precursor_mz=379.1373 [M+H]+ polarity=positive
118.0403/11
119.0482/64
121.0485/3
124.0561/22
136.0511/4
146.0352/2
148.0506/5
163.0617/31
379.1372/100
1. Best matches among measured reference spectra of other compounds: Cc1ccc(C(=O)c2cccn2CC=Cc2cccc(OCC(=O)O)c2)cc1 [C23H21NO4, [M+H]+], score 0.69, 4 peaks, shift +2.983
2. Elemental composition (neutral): C21H16F2N4O
3. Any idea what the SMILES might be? O=C(NC(Cc1cccc(F)c1)c1cccc(F)c1)c1cnc2[nH]cnc2c1
4. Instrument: Bruker timsTOF Pro 2
5. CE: stepped 20/40/60 eV
6. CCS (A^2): 194.4
